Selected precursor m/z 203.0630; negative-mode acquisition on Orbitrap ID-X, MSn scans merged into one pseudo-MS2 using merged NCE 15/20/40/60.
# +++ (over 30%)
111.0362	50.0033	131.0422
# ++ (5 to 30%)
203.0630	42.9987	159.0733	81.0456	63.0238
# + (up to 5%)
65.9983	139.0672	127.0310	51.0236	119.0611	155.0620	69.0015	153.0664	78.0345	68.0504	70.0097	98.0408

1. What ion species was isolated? [M-H]-
2. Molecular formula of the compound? C8H10F2N2O2
3. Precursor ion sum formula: C8H9F2N2O2-
4. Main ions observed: 159.0733 C7H9F2N2-, 131.0422 C5H5F2N2-, 111.0362 C5H4FN2-
5. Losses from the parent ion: CO2 (carbon dioxide) to 159.0733
6. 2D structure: CCn1nc(C)c(C(=O)O)c1C(F)F
